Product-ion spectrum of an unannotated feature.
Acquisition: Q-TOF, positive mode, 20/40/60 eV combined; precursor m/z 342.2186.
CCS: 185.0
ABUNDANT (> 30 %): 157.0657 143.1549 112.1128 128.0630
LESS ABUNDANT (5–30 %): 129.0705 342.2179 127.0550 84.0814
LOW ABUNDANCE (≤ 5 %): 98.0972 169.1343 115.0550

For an [M+H]+ ion, the uncharged species has mass 342.2186 - 1.0073 = 341.2113 Da.
There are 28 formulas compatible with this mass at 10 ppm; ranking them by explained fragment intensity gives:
C20H27N3O2 +2.9 ppm, 100%
C10H25F2N9O2 +4.1 ppm, 77%
C15H28ClN7 +5.4 ppm, 77%
Fragments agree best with C20H27N3O2, which has 9 rings plus double bonds and a +2.9 ppm error.
Fragment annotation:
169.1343 C9H17N2O+, loss of C11H11NO
157.0657 C11H9O+, loss of C9H19N3O
143.1549 C8H19N2+, loss of C12H9NO2
129.0705 C10H9+, loss of C10H19N3O2
128.0630 C10H8+, loss of C10H20N3O2
127.0550 C10H7+, loss of C10H21N3O2
112.1128 C7H14N+, loss of C13H14N2O2
98.0972 C6H12N+, loss of C14H16N2O2
84.0814 C5H10N+, loss of C15H18N2O2
Fragments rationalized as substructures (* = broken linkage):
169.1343 *C(=O)N(C)CC1(N(C)C)CCC1
157.0657 *C(c1ccccc1)c1ccco1
143.1549 *N(C)CC1(N(C)C)CCC1
112.1128 *CC1(N(C)C)CCC1
Name: 3-{[1-(dimethylamino)cyclobutyl]methyl}-1-[(furan-2-yl)(phenyl)methyl]-3-methylurea; Formula: C20H27N3O2; SMILES: CN(CC1(N(C)C)CCC1)C(=O)NC(c1ccccc1)c1ccco1
